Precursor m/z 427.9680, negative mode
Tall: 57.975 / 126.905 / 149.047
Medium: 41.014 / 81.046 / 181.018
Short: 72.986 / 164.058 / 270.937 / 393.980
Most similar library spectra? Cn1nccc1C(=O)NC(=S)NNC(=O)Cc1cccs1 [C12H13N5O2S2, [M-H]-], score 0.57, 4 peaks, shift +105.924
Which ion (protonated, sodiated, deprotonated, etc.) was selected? [M-H]-
Molecular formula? C13H12IN5O2S
Which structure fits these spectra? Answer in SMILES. Cc1cc(C(=O)NNC(=S)NC(=O)c2ccccc2I)n[nH]1
Name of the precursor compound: 2-iodo-N-({2-[(3-methyl-1H-pyrazol-5-yl)carbonyl]hydrazino}carbothioyl)benzamide
MS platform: Orbitrap ID-X, MSn scans merged into one pseudo-MS2
Which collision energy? stepped or merged NCE 15/20/40/60
